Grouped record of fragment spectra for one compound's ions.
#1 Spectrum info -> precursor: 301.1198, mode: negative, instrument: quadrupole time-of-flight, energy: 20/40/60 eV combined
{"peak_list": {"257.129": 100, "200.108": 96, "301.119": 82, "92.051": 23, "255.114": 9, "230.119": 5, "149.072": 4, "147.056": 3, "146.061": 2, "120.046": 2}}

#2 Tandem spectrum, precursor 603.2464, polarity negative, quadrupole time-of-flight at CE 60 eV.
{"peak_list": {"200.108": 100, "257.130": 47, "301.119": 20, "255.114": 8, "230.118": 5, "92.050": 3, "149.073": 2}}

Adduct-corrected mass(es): 302.1271 from 301.1198 as [M-H]-, 302.1268 from 603.2464 as [2M-H]-.
formula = C16H18N2O4
fragments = from the [2M-H]- precursor, 301.119 C16H17N2O4-; 257.130 C15H17N2O2-; 255.114 C15H15N2O2-; 230.118 C14H16NO2-; 200.108 C13H14NO-
smiles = C1CC12CC(C(=O)Nc1ccc(C(=O)NCC(=O)O)cc1)C2
